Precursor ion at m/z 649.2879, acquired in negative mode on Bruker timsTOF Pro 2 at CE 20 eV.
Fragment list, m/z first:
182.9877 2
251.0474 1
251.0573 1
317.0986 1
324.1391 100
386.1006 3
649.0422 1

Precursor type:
[2M-H]-
Neutral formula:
C15H23N3O3S
Enter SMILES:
CC(C)N(C)S(=O)(=O)NC(CO)Cc1c[nH]c2ccccc12
Known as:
{[1-hydroxy-3-(1H-indol-3-yl)propan-2-yl]sulfamoyl}(methyl)(propan-2-yl)amine
